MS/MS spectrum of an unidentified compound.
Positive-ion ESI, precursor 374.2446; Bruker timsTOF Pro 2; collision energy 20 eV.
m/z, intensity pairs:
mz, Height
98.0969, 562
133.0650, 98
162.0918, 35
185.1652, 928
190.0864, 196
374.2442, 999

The [M+H]+ assignment implies a neutral mass of 374.2446 - 1.0073 = 373.2373 Da.
29 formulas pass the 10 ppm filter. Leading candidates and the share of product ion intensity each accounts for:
C21H31N3O3 +2.1 ppm, 100%
C11H29F2N9O3 +3.2 ppm, 93%
C16H32ClN7O +4.4 ppm, 93%
Fragment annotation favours C21H31N3O3, with a +2.1 ppm error and RDBE of 8.
Fragment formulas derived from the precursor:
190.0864 C11H12NO2+, loss of C10H20N2O
185.1652 C10H21N2O+, loss of C11H11NO2
162.0918 C10H12NO+, loss of C11H20N2O2
133.0650 C9H9O+, loss of C12H23N3O2
98.0969 C6H12N+, loss of C15H20N2O3
For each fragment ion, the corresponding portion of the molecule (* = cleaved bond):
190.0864 *C(=O)CNC(=O)c1cc(C)cc(C)c1
185.1652 *N1CCC(CN2CCOCC2)CC1
162.0918 *CNC(=O)c1cc(C)cc(C)c1
133.0650 *C(=O)c1cc(C)cc(C)c1
Record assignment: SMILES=N1(C(=O)CNC(=O)c2cc(C)cc(C)c2)CCC(CN2CCOCC2)CC1; formula=C21H31N3O3
